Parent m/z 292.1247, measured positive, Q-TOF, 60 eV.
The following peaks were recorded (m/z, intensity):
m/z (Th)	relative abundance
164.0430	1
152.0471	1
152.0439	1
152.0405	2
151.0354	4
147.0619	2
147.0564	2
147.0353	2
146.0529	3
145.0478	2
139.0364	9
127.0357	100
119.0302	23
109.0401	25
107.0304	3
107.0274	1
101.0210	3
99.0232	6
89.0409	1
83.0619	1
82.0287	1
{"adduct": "[M+H]+", "neutral_mass": "291.1183", "precursor_ion": "C15H16F2N3O+", "formula": "C15H15F2N3O", "rdbe": "9", "smiles": "C(=O)(NC1(c2ccc(F)cc2F)CCC1)c1cnn(C)c1"}
